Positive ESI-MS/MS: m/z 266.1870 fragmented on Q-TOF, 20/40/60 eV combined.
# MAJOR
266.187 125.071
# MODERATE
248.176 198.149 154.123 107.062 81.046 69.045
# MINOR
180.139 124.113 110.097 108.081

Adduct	[M+H]+
Formula	C14H23N3O2
Neutral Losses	H2O (water) to 248.176
Smiles	CC1(C)CN(CC(O)Cn2cccn2)C2COCC21
